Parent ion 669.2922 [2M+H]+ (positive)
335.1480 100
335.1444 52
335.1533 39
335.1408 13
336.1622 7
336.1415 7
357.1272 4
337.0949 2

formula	C19H18N4O2
precursor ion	C38H37N8O4+
instrument	Bruker timsTOF Pro 2
collision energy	20 eV
ccs	249.6
